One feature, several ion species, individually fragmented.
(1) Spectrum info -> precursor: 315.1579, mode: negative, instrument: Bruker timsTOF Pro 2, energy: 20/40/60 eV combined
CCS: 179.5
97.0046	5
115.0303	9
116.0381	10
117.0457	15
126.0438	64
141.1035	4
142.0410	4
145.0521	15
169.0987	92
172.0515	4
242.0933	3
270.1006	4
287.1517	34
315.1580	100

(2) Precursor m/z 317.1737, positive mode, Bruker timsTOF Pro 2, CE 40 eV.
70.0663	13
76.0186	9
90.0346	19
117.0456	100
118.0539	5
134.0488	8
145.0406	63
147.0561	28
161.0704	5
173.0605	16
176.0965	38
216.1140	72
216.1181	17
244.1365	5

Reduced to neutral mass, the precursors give 316.1652 from 315.1579 as [M-H]-, 316.1664 from 317.1737 as [M+H]+.
Formula: C15H20N6O2
Fragments: from the [M+H]+ precursor, 216.1140 C12H14N3O+; 90.0346 C6H4N+; 76.0186 C5H2N+; 70.0663 C4H8N+
Smiles: CCNC(=O)C(NC(=O)c1cncc(-n2ccnn2)c1)C(C)C
